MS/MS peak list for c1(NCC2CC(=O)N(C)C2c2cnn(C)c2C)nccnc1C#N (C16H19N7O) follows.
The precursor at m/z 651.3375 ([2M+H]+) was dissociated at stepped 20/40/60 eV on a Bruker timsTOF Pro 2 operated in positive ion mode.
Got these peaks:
HIGH (over 30%): 194.130, 206.129, 326.172 | MID (5 to 30%): 110.061, 135.093, 175.087, 230.104
CCS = 256.8
